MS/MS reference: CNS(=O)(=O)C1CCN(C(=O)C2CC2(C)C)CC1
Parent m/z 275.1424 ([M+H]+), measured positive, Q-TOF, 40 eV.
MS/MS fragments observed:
97.0654 100 C6H9O+
84.0816 37 C5H10N+
148.0438 24 C5H10NO2S+
79.0552 9 C6H7+
138.0916 8 C8H12NO+
179.0843 7 C6H15N2O2S+
77.0396 3 C6H5+
69.0709 3 C5H9+
166.1223 3 C10H16NO+
